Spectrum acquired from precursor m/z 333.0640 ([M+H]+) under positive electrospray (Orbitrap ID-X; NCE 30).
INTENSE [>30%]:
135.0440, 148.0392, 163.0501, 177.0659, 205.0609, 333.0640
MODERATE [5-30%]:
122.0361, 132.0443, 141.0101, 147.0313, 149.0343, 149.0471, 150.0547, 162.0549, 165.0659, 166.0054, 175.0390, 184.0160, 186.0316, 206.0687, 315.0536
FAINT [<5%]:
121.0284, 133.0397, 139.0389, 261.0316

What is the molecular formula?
C16H13ClN2O4
Molecule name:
N-[(E)-1,3-benzodioxol-5-ylmethylideneamino]-2-(3-chlorophenoxy)acetamide
SMILES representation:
O=C(COc1cccc(Cl)c1)NN=Cc1ccc2c(c1)OCO2
